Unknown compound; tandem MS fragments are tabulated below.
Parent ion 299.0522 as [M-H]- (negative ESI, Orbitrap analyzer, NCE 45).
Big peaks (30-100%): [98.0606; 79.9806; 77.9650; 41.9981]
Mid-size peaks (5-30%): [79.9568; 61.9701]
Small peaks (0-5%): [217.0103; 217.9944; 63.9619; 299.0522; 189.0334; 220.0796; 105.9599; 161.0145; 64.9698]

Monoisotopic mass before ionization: 300.0602
What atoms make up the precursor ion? C12H15N2O3S2-
Fragment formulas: 98.0606 C5H8NO-, 79.9806 H2NO2S-, 77.9650 NO2S-
Which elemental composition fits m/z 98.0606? C5H8NO-
Precursor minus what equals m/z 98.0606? C7H7NO2S2
Any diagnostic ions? 41.9981 = cyanate
Molecular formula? C12H16N2O3S2
Unsaturation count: 6
Which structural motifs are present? amide, sulfonamide, thiophene
Please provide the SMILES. O=C(CC1CC1)NS(=O)(=O)N1CCc2sccc2C1
